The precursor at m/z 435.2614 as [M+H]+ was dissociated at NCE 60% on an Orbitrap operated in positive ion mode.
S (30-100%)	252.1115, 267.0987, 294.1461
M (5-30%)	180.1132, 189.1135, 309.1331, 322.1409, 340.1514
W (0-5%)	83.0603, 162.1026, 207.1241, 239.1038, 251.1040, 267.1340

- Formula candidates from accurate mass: C23H30N8O (-0.3 ppm), C12H35FN10O4S (-1.4 ppm), C16H36F2N4O7 (-2.5 ppm), C12H32F2N10O5 (+3.7 ppm); 37 CHNOPSFCl formulas within 5 ppm
- what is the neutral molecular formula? C23H30N8O
- What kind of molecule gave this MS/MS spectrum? Diazinanes / Piperazines
- Give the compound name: Ribociclib
- Enter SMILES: CN(C)C(=O)c1cc2cnc(Nc3ccc(N4CCNCC4)cn3)nc2n1C1CCCC1
